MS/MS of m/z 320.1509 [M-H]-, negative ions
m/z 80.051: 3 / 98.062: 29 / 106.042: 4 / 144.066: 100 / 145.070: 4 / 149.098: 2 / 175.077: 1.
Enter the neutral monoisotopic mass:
321.1576
Which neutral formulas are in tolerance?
C17H23NO5 (+1.7 ppm), C15H25F2NO2S (+2.4 ppm), C10H21ClFN9 (-3.3 ppm), C12H24ClF4N3 (-4.1 ppm); 26 CHNOPSFCl formulas within 10 ppm
Determine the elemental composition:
C17H23NO5
Give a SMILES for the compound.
CC(C)Oc1cccc(CC(=O)N2CCCC(O)(C(=O)O)C2)c1
Common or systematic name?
3-hydroxy-1-{2-[3-(propan-2-yloxy)phenyl]acetyl}piperidine-3-carboxylic acid
MS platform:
Bruker timsTOF Pro 2
CE:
40 eV
CCS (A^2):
177.3
